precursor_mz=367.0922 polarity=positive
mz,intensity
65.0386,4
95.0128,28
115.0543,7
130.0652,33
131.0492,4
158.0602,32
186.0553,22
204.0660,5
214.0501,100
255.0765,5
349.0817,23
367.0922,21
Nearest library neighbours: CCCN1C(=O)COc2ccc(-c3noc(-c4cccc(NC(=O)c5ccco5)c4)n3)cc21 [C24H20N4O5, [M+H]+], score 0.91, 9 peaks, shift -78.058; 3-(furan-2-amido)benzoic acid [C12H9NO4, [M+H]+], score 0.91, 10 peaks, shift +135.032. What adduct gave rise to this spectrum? [M+H]+. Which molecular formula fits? C19H14N2O6. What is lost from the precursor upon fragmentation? H2O (water) to 349.0817. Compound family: Benzenoids > Benzene and substituted derivatives > Anilides. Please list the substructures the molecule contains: carboxylic acid, amide, phenol, benzene ring, furan. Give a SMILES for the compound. O=C(Nc1ccc(O)c(C(=O)O)c1)c1cccc(NC(=O)c2ccco2)c1. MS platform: Orbitrap ID-X. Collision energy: NCE 20/30/60 merged.
